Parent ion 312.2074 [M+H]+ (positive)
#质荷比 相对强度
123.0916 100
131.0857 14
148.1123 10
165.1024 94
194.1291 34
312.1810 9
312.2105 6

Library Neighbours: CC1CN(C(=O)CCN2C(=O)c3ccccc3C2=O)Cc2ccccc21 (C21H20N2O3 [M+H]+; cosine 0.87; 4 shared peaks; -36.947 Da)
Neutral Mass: 311.1998
Formula: C19H25N3O
Rdbe: 9
Smiles: Cc1n[nH]c(C)c1C(C)CC(=O)N1CC(C)C1c1ccccc1
Instrument: Orbitrap ID-X
Collision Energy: NCE 20%
